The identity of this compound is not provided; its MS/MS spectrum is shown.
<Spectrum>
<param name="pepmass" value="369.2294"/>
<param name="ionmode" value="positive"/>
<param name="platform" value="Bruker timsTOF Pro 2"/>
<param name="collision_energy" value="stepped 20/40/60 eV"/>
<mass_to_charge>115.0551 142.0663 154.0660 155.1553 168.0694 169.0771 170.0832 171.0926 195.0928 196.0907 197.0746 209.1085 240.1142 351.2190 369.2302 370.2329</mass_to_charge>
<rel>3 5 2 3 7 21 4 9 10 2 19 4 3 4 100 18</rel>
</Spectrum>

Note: [M+H]+ assumed; M = 369.2294 - 1.0073 = 368.2221 Da.
Filtering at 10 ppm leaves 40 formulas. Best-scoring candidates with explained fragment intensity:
C21H28N4O2 +2.4 ppm, 62%
C26H28N2 -8.5 ppm, 56%
C17H24N10 +9.7 ppm, 56%
The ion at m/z 351.2190 discriminates the candidates: C21H28N4O2 gives C21H27N4O+, while C26H28N2 offers no subformula.
The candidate C21H28N4O2 wins on explained fragment intensity; error +2.4 ppm, RDBE 10.
Which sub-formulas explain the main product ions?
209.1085 C14H13N2+, loss of C7H16N2O2
195.0928 C13H11N2+, loss of C8H18N2O2
171.0926 C11H11N2+, loss of C10H18N2O2
169.0771 C11H9N2+, loss of C10H20N2O2
168.0694 C11H8N2+, loss of C10H21N2O2
Putative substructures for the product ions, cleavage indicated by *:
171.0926 *c1ccnc(-c2ccccc2)c1N
169.0771 *c1ccnc(-c2ccccc2)c1N
168.0694 *c1ccnc(-c2ccccc2)c1N
Result: 1-[4-(3-amino-2-phenylpyridine-4-carbonyl)-3-methylpiperazin-1-yl]-2-methylpropan-2-ol | C21H28N4O2 | CC1CN(CC(C)(C)O)CCN1C(=O)c1ccnc(-c2ccccc2)c1N
